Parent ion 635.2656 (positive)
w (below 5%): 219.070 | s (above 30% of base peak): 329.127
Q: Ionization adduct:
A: [2M+Na]+
Q: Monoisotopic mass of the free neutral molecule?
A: 306.1380
Q: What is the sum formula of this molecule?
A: C16H19FN2O3
Q: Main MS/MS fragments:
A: 329.127 C16H19FN2NaO3+
Q: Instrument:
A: Bruker timsTOF Pro 2
Q: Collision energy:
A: 40 eV
Q: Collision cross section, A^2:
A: 239.8
